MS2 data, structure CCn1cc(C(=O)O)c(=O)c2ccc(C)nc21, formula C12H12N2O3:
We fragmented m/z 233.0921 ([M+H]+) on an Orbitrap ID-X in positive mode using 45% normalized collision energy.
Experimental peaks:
> 30 %: 187.050 [C10H7N2O2+] 205.061 [C10H9N2O3+]
5–30 %: 131.060 [C8H7N2+] 159.055 [C9H7N2O+] 233.092 [C12H13N2O3+]
≤ 5 %: 215.082 [C12H11N2O2+]
